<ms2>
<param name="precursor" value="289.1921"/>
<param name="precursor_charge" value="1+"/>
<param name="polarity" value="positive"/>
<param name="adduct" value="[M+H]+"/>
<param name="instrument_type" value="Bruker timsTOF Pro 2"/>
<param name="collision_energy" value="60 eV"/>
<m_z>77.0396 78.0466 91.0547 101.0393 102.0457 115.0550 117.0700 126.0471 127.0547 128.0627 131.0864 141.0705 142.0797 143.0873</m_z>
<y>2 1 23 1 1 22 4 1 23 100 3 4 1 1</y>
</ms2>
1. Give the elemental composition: C17H24N2O2
2. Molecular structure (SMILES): CC1CC1CNC(=O)NCC1CCOC1c1ccccc1
3. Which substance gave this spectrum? 3-[(2-methylcyclopropyl)methyl]-1-{[(2S,3R)-2-phenyloxolan-3-yl]methyl}urea
